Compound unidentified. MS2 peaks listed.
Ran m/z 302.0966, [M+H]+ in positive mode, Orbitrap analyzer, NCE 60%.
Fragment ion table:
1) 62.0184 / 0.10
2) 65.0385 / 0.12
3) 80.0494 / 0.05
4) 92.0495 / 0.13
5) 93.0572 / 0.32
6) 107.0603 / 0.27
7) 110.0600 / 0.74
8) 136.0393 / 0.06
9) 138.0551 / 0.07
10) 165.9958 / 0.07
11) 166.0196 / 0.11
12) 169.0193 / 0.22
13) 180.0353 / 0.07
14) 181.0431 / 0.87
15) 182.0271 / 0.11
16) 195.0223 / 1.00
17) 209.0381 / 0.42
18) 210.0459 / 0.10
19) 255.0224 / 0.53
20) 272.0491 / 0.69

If [M+H]+ is correct, the neutral compound is 302.0966 - 1.0073 = 301.0893 Da.
The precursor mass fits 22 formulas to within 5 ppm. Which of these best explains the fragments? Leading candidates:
C12H16FN3O3S -1.1 ppm, 78%
C7H17ClFN7OS +1.8 ppm, 85%
C15H15N3O2S +2.7 ppm, 100%
C14H17ClFNO3 +4.1 ppm, 79%
The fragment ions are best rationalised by C15H15N3O2S (delta +2.7 ppm, RDBE 10).
Product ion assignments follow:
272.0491 C13H10N3O2S+, loss of C2H6
255.0224 C13H7N2O2S+, loss of C2H9N
209.0381 C9H9N2O2S+, loss of C6H7N
195.0223 C8H7N2O2S+, loss of C7H9N
182.0271 C8H8NO2S+, loss of C7H8N2
181.0431 C8H9N2OS+, loss of C7H7NO
107.0603 C6H7N2+, loss of C9H9NO2S
93.0572 C6H7N+, loss of C9H9N2O2S
92.0495 C6H6N+, loss of C9H10N2O2S
With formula C15H15N3O2S, the structure that explains the spectrum is COc1ccc(OC)c2sc(NCc3ccccn3)nc12.
